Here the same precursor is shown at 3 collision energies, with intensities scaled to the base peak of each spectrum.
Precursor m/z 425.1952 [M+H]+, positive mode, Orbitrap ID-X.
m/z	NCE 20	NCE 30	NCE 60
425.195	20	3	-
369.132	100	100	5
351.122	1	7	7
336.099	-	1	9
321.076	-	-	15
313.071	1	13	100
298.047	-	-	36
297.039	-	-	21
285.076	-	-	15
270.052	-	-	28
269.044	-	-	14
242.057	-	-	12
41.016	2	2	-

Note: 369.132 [C21H21O6+] is the top peak at low CE, replaced by 313.071 [C17H13O6+] once the energy is high.
fragments	369.132 C21H21O6+; 321.076 C19H13O5+; 313.071 C17H13O6+; 298.047 C16H10O6+; 297.039 C16H9O6+; 285.076 C16H13O5+; 270.052 C15H10O5+; 269.044 C15H9O5+
formula	C25H28O6
class	Organoheterocyclic compounds / Benzopyrans
np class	Shikimates and Phenylpropanoids / Xanthones
smiles	COc1cc2oc3cc(O)c(CC=C(C)C)c(O)c3c(=O)c2c(CC=C(C)C)c1OC
name	Cowaxanthone B
main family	Clusiaceae
